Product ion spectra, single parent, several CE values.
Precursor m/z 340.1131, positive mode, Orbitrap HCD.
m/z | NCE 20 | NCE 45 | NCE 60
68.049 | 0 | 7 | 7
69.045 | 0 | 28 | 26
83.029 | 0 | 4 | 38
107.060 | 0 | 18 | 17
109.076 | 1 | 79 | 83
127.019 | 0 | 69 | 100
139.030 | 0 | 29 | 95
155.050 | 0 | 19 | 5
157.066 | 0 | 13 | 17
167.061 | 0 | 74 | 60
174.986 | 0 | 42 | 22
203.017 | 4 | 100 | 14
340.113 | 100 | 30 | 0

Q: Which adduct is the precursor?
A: [M+H]+
Q: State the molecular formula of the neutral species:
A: C15H18FN3O3S
Q: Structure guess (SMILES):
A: CCOc1ccc(S(=O)(=O)N2CC(Cn3ccnc3)C2)cc1F
